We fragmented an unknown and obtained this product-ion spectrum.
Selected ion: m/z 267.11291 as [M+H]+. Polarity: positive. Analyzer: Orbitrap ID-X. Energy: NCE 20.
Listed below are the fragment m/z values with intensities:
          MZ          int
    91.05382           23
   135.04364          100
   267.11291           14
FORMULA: C16H14N2O2
GROUPS: methoxy; benzene ring
SMILES: COc1ccc(-c2nc(Cc3ccccc3)no2)cc1
